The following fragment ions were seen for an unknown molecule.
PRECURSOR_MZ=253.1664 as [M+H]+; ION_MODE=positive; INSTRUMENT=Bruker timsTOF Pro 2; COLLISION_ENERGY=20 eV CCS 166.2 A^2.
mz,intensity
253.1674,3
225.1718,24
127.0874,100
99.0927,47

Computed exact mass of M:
252.1586
Which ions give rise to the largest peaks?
225.1718 C11H21N4O+; 127.0874 C6H11N2O+; 99.0927 C5H11N2+
What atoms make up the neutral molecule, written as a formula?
C12H20N4O2
What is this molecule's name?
4-[(5-tert-butyl-1,3,4-oxadiazol-2-yl)methyl]-3-methylpiperazin-2-one
Structure, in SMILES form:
CC1C(=O)NCCN1Cc1nnc(C(C)(C)C)o1
